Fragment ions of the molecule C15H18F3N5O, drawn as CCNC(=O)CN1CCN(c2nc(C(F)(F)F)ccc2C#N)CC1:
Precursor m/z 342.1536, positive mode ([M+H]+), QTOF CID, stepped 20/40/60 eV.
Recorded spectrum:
S, >30%: [269.1015, 342.1543]
M, 5-30%: [240.0750, 226.0597, 214.0596, 171.0170, 254.0786, 239.0551]
W, <5%: [198.0296, 194.0537, 212.0438, 98.0848, 82.0664]
